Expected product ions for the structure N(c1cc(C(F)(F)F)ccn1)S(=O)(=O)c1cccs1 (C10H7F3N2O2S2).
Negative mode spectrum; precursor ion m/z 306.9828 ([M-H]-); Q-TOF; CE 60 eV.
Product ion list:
68.996 3
82.996 19
89.014 2
96.999 8
100.007 29
112.001 14
115.031 2
122.007 2
139.010 3
140.022 3
159.018 100
183.004 4
Collision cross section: 156.5
